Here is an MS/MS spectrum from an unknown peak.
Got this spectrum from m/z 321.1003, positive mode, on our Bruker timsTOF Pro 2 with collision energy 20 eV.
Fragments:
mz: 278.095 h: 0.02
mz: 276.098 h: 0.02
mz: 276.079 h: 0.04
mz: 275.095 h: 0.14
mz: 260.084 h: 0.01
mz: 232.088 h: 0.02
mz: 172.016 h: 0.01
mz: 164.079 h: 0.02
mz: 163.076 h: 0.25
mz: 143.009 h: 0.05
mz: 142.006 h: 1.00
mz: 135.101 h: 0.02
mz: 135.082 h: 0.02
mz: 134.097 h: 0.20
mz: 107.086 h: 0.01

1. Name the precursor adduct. [M+H]+
2. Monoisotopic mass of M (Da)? 320.0928
3. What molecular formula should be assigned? C16H17ClN2O3
4. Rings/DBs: 9
5. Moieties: carboxylic acid, amide, benzene ring, aryl chloride
6. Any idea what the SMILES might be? n1(C)cc(Cl)cc1C(=O)NC(C(=O)O)c1cc(C)cc(C)c1
